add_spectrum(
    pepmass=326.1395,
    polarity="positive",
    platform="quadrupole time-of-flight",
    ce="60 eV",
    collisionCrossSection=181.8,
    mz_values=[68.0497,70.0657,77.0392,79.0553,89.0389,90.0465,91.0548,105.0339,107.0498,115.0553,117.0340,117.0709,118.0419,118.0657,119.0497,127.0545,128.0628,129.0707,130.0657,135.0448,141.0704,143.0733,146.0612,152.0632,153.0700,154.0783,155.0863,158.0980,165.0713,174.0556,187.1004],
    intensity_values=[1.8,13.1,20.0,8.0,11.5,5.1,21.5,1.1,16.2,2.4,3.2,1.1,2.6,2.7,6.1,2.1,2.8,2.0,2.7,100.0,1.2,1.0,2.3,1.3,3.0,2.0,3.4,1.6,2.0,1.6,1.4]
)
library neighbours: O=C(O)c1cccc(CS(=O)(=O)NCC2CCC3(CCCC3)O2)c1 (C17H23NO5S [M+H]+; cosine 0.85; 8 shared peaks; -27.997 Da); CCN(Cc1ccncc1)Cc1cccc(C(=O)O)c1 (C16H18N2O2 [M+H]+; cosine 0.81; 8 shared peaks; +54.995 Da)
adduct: [M+H]+
formula: C19H19NO4
groups: carboxylic acid; amide; benzene ring; pyrrolidine
smiles: O=C(O)c1cccc(CC(=O)N2CCC(Oc3ccccc3)C2)c1
